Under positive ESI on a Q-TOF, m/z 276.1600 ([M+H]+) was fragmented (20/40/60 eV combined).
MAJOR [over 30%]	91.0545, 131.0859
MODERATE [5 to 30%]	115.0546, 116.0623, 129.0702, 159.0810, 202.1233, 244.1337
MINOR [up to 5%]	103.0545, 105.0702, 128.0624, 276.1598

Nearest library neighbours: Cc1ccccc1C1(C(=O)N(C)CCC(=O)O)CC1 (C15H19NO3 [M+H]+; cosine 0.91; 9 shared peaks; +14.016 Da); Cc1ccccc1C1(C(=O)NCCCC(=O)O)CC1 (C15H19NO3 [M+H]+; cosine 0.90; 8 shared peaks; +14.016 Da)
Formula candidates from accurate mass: C9H21N7OS (-0.4 ppm), C16H21NO3 (+2.1 ppm), C11H22ClN5O (+5.2 ppm), C11H21F4NO2 (+6.8 ppm), C14H18FN5 (-6.9 ppm); 9 CHNOPSFCl formulas within 10 ppm
Which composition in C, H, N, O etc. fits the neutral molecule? C16H21NO3
Parent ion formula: C16H22NO3+
Formula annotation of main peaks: 244.1337 C15H18NO2+; 159.0810 C11H11O+; 131.0859 C10H11+; 116.0623 C9H8+; 91.0545 C7H7+
Elucidated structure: COC(=O)CC(C)NC(=O)C1(c2ccccc2C)CC1
